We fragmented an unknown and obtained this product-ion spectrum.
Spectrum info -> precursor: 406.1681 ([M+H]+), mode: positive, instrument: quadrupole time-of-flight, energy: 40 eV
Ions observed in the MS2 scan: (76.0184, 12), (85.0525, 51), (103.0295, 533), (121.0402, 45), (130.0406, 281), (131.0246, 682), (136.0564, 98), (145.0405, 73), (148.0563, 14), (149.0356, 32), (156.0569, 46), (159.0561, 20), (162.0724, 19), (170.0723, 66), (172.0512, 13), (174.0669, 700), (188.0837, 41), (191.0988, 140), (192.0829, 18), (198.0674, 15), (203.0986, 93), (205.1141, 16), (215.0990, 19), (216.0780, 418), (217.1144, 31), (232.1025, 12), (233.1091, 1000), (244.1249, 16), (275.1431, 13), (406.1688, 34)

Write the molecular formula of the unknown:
C22H20FN5O2
Structure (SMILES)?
Cc1nn(-c2ccccc2F)c(C)c1C1COCCN1C(=O)c1ccc(C#N)cn1
